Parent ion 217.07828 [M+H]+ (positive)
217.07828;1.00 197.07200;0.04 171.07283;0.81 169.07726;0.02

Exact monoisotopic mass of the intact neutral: 216.0710. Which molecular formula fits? C9H10F2N2O2. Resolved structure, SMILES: O=C(O)Cn1nc(C(F)F)c2c1CCC2. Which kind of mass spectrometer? Orbitrap ID-X. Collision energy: NCE 20.
